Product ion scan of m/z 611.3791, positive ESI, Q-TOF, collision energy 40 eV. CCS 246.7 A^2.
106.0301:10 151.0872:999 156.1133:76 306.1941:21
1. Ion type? [2M+H]+
2. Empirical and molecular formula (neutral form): C15H23N5O2
3. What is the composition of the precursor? C30H47N10O4+
4. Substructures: amide
5. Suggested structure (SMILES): CN(C)C(=O)c1ccc(CNc2nnc(CC(C)(C)C)o2)[nH]1
6. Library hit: 5-({[5-(2,2-dimethylpropyl)-1,3,4-oxadiazol-2-yl]amino}methyl)-N,N-dimethyl-1H-pyrrole-2-carboxamide
